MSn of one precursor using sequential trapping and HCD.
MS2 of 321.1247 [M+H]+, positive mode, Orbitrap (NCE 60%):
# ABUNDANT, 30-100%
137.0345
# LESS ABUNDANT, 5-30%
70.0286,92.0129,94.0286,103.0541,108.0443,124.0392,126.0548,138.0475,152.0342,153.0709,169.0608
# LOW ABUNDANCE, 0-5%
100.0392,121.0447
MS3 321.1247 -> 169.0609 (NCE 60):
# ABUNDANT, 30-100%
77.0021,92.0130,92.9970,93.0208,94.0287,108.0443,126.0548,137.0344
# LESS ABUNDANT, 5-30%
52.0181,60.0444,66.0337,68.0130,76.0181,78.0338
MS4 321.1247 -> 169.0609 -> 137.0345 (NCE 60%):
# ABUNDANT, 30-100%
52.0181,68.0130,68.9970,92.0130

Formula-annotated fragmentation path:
C16H18FN2O4+ -(C9H9FO)-> C7H9N2O3+ -(CH4O)-> C6H5N2O2+
1. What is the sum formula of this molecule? C16H17FN2O4
2. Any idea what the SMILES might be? COc1ccc(C(C)NC(=O)c2c[nH]c(=O)cc2OC)cc1F
